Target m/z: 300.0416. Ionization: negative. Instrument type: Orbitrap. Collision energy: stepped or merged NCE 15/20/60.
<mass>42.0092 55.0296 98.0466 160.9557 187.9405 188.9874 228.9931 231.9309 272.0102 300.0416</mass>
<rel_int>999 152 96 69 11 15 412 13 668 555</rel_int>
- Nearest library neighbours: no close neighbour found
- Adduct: [M-H]-
- What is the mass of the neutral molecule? 301.0497
- Proposed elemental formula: C11H13Cl2N5O
- Major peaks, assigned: 272.0102 C9H8Cl2N5O-; 98.0466 C2H4N5-
- What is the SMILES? C(Nc1nnnn1C)c1cc(Cl)cc(Cl)c1OCC
